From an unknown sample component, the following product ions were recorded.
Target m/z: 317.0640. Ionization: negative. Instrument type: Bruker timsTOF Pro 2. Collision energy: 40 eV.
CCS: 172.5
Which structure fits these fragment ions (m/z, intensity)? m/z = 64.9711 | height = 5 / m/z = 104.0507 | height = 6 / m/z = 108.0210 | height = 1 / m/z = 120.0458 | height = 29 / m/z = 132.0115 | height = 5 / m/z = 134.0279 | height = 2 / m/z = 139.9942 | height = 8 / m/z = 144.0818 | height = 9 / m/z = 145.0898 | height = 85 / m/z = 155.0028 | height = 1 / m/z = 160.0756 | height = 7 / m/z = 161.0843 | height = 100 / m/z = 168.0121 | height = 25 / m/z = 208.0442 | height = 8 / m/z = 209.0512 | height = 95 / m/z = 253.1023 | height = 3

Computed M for [M-H]-: 317.0640 + 1.0073 = 318.0713
formula_candidates=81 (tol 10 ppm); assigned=C12H18N2O4S2; error=+1.5 ppm; rdbe=5
What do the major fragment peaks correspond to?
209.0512 C10H11NO2S-, loss of C2H6NO2S
208.0442 C10H10NO2S-, loss of C2H7NO2S
168.0121 C7H6NO2S-, loss of C5H11NO2S
139.9942 C6H4O2S-, loss of C6H13N2O2S
64.9711 HO2S-, loss of C12H16N2O2S
Substructure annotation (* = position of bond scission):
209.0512 *c1ccc(S(=O)(=O)NCC2CC2)cc1
208.0442 *c1ccc(S(=O)(=O)NCC2CC2)cc1
The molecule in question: N4-(cyclopropylmethyl)-N1,N1-dimethylbenzene-1,4-disulfonamide (C12H18N2O4S2), SMILES CN(C)S(=O)(=O)c1ccc(S(=O)(=O)NCC2CC2)cc1.
Exact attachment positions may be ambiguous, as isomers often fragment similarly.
